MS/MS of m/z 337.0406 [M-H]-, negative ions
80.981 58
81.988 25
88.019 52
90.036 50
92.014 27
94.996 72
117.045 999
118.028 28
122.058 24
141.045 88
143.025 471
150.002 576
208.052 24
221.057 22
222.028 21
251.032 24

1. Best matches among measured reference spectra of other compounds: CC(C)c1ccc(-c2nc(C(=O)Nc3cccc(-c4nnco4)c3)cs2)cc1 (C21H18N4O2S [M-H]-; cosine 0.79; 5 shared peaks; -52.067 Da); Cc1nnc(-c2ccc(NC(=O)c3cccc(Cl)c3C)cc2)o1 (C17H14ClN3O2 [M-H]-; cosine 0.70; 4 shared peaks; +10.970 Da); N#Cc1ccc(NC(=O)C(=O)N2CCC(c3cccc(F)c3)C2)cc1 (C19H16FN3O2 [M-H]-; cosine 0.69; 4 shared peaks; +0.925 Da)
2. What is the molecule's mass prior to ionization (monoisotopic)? 338.0474
3. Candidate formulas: C16H10N4O3S (+1.5 ppm), C13H8F6N2O2 (-3.3 ppm), C8H6F4N8O3 (-6.0 ppm), C9H12F5N2O4P (+7.1 ppm), C9H15N4O6PS (+8.5 ppm); 124 CHNOPSFCl formulas within 10 ppm
4. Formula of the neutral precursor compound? C16H10N4O3S
5. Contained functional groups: amide, benzene ring, furan, thiazole
6. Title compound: 2-(furan-3-yl)-N-[3-(1,3,4-oxadiazol-2-yl)phenyl]-1,3-thiazole-4-carboxamide
7. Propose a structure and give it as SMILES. O=C(Nc1cccc(-c2nnco2)c1)c1csc(-c2ccoc2)n1
8. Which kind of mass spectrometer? Bruker timsTOF Pro 2
9. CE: 60 eV
10. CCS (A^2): 183.1
